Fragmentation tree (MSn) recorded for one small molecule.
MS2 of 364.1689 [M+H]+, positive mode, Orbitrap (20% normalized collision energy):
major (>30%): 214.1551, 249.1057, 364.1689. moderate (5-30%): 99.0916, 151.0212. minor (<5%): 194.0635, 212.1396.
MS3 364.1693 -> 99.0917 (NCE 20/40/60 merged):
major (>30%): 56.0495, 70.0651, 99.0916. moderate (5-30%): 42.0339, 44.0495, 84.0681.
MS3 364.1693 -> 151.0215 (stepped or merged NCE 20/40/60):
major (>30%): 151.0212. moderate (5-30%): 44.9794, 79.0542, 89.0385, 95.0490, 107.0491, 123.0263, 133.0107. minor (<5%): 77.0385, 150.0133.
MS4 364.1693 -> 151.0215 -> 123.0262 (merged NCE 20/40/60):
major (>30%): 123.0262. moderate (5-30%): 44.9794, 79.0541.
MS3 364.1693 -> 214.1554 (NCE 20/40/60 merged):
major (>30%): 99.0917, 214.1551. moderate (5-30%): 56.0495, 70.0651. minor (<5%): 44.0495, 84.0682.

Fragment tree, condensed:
C18H26N3O3S+ -(C13H15NO3S)-> C5H11N2+
C18H26N3O3S+ -(C10H19N3O2)-> C8H7OS+ -(CO)-> C7H7S+
C18H26N3O3S+ -(C8H6OS)-> C10H20N3O2+
{"formula": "C18H25N3O3S", "smiles": "O=C(CN1CCN(C(=O)C2CC2c2ccsc2)CC1)N1CCOCC1"}
